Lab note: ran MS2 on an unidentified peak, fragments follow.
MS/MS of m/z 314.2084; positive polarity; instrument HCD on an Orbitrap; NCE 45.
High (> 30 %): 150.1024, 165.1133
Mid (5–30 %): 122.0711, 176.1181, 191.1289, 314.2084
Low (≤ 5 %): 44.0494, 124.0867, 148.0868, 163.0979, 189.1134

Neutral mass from [M+H]+: 314.2084 - 1.0073 = 313.2011 Da.
Within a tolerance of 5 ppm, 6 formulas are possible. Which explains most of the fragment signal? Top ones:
C16H23N7 -1.2 ppm, 100%
C18H26F3N -2.0 ppm, 1%
C15H27N3O4 +3.1 ppm, 44%
C13H24FN7O -4.8 ppm, 99%
Top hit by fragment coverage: C16H23N7 [-1.2 ppm, RDBE 9]
Fragments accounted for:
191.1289 C10H15N4+, loss of C6H9N3
176.1181 C10H14N3+, loss of C6H10N4
165.1133 C8H13N4+, loss of C8H11N3
150.1024 C8H12N3+, loss of C8H12N4
124.0867 C6H10N3+, loss of C10H14N4
122.0711 C6H8N3+, loss of C10H16N4
The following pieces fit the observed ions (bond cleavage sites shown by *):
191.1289 *N1CCN(c2ncc(CC)cn2)CC1
176.1181 *CCN(CC*)c1ncc(CC)cn1
124.0867 *c1ccc(N(C)C)nn1
122.0711 *c1ccc(N(C)C)nn1
Record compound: 6-[4-(5-Ethylpyrimidin-2-yl)piperazin-1-yl]-N,N-dimethylpyridazin-3-amine [C16H23N7] n1cc(CC)cnc1N1CCN(c2ccc(N(C)C)nn2)CC1
